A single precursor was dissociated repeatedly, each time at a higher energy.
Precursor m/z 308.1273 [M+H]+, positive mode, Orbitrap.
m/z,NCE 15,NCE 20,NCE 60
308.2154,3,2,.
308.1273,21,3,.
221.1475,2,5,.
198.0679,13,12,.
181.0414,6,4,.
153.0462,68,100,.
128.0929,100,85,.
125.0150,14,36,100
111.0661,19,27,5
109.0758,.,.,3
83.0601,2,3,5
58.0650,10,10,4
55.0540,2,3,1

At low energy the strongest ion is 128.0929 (C4H10N5+), but at high energy 125.0150 (C7H6Cl+) outgrows it.
- Fragment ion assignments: 198.0679 C10H13ClNO+; 153.0462 C9H10Cl+; 128.0929 C4H10N5+; 125.0150 C7H6Cl+; 111.0661 C4H7N4+; 58.0650 C3H8N+
- Which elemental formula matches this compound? C14H18ClN5O
- Tentative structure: c1(CC(C)C(=O)NC(C)(C)c2nn[nH]n2)ccccc1Cl
